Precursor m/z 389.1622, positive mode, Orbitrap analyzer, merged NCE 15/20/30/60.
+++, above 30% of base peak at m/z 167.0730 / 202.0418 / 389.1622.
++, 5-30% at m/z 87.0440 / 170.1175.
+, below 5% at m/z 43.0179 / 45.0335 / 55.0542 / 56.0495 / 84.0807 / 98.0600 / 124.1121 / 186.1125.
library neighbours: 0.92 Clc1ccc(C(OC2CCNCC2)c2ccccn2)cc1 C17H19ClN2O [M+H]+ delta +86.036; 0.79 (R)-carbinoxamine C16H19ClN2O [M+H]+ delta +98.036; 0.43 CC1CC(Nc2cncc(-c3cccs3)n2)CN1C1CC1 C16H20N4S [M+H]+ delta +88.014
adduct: [M+H]+
neutral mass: 388.1554
formula: C21H25ClN2O3
class: Benzene and substituted derivatives / Benzylethers
groups: carboxylic acid, tertiary amine, benzene ring, pyridine, piperidine, aryl chloride
name: Bepotastine
smiles: O=C(O)CCCN1CCC(OC(c2ccc(Cl)cc2)c2ccccn2)CC1
